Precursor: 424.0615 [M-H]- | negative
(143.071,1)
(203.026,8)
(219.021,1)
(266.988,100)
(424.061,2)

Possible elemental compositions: C20H12F5NO4 (+0.3 ppm), C12H23Cl2FN3O6P (+0.5 ppm), C15H18F3N3O4S2 (-0.7 ppm), C19H20ClNO6S (-2.8 ppm); 126 CHNOPSFCl formulas within 5 ppm. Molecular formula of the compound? C19H20ClNO6S. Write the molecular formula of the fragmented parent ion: C19H19ClNO6S-. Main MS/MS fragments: 266.988 C12H8ClO3S-; 203.026 C12H8ClO-. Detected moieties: amide, sulfone, benzene ring, aryl chloride. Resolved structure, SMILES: O=C(NO)C1(CS(=O)(=O)c2ccc(Oc3ccc(Cl)cc3)cc2)CCOCC1. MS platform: Orbitrap ID-X. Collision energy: NCE 30.
